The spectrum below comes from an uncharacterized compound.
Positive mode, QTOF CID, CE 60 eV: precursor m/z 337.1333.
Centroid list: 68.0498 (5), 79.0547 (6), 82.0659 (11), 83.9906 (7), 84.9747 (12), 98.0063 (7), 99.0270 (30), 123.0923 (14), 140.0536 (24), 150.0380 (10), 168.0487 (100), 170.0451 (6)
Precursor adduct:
[M+H]+
Neutral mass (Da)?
336.1256
What's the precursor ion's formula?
C15H21N4O3S+
Product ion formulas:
168.0487 C8H10NOS+; 150.0380 C8H8NS+; 140.0536 C7H10NS+; 98.0063 C4H4NS+; 83.9906 C3H2NS+; 68.0498 C4H6N+
Write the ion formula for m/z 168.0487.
C8H10NOS+
To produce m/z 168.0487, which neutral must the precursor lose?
C7H11N3O2
Best-fit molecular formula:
C15H20N4O3S
Total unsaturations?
8
What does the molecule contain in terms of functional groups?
amide; alcohol; pyrrolidine; thiazole
Putative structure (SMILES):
Cc1noc(C2CC(O)CN2C(=O)c2csc(CC(C)C)n2)n1
